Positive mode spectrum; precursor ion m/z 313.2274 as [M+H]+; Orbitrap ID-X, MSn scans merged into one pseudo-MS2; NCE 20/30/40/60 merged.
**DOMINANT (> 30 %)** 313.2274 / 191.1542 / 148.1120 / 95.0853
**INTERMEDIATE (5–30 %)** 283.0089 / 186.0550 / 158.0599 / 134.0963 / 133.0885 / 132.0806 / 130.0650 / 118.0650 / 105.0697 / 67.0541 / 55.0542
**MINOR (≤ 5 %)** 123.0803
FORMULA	C20H28N2O
FRAGMENTS	191.1542 C12H19N2+; 148.1120 C10H14N+; 95.0853 C7H11+
SMILES	Cc1cccc(N2CCN(C(=O)C3CC4CCC3C4)CC2)c1C
